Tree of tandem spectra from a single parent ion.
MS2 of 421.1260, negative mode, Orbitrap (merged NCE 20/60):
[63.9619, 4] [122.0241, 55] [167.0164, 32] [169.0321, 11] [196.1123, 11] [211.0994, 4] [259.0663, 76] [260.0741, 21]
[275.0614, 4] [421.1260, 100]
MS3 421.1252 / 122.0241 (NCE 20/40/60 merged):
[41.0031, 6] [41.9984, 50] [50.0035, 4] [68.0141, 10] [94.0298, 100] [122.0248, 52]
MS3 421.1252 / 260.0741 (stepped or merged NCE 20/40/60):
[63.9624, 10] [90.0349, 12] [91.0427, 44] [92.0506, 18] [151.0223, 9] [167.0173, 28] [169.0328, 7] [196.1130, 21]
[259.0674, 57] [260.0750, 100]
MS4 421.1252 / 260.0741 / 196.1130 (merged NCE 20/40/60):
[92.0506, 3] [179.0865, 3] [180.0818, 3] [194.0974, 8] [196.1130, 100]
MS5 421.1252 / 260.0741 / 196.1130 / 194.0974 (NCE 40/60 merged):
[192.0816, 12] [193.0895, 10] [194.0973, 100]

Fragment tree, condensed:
C20H25N2O4S2-, minus C6H11NO2S gives C14H14NO2S-
Adduct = [M-H]-
Formula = C20H26N2O4S2
Smiles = Cc1ccc(C)c(S(=O)(=O)Nc2ccc(S(=O)(=O)NC3CCCCC3)cc2)c1
